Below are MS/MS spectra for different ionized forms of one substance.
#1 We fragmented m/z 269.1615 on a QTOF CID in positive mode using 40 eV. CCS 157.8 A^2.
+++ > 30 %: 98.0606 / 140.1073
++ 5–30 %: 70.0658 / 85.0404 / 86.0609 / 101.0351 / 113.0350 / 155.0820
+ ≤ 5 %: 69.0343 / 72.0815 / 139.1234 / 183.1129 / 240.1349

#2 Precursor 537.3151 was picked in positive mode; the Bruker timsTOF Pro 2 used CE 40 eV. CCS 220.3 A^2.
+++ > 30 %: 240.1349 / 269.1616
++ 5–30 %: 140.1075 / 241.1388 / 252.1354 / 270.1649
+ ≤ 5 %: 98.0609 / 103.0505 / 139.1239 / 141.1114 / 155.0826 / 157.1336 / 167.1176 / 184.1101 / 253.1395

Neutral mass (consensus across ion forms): 268.1542 from 269.1615 as [M+H]+, 268.1539 from 537.3151 as [2M+H]+
What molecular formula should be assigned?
C12H20N4O3
Main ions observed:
from the [2M+H]+ precursor, 269.1616 C12H21N4O3+; 252.1354 C12H18N3O3+; 240.1349 C11H18N3O3+; 155.0826 C7H11N2O2+; 140.1075 C8H14NO+
2D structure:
C(NC(=O)C1CNC(=O)N1)C(C)CN1CCCC1=O
